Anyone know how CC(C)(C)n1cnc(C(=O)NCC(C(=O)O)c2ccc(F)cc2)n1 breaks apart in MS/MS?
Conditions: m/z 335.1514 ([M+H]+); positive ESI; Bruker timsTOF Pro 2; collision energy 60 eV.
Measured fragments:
 Peak m/z      Int. assignment
=============================
  121.046      1.00    C8H6F+
   96.020      0.90
  101.040      0.38
  138.072      0.29   C8H9FN+
  118.066      0.17
   91.055      0.07
  136.057      0.07   C8H7FN+
  137.064      0.06   C8H8FN+
Collision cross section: 179.7
